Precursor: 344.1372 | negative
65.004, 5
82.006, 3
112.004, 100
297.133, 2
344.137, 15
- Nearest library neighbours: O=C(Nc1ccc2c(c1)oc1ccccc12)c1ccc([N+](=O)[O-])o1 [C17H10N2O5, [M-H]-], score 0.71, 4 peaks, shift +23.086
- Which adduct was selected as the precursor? [M-H]-
- Formulas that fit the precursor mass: C15H27Cl2F2NO (+2.0 ppm), C16H19N5O4 (+2.2 ppm), C13H26ClF2N3OS (-2.4 ppm); 54 CHNOPSFCl formulas within 10 ppm
- Provide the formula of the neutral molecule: C16H19N5O4
- Precursor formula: C16H18N5O4-
- Top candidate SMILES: Cc1cc(N2CCC(NC(=O)c3ccc([N+](=O)[O-])o3)CC2)nc(C)n1
- MS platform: Bruker timsTOF Pro 2
- Collision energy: 20 eV
- CCS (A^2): 192.4
